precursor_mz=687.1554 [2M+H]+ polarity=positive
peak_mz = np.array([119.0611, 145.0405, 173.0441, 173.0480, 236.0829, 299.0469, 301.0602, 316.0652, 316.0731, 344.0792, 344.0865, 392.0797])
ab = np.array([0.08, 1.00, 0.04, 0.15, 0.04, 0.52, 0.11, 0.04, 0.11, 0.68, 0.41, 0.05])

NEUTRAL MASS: 343.0739
FORMULA: C15H13N5O3S
SMILES: CS(=O)(=O)c1ccc(NC(=O)c2ccccc2-n2cnnn2)cc1
INSTRUMENT: Bruker timsTOF Pro 2
COLLISION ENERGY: stepped 20/40/60 eV
CCS: 233.3
